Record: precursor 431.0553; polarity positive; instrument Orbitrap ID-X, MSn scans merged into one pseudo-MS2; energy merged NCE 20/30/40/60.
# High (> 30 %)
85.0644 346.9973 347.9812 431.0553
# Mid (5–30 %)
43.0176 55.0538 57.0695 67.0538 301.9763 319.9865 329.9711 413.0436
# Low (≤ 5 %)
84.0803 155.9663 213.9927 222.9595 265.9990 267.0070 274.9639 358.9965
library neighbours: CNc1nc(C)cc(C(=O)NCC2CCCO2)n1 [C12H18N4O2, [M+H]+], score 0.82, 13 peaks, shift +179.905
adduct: [M+H]+
formula: C17H14ClF3N4O2S
diagnostic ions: 57.0695 = butyl cation
rdbe: 11
smiles: O=C(NCC1CCCO1)c1nn2c(C(F)(F)F)cc(-c3cccs3)nc2c1Cl
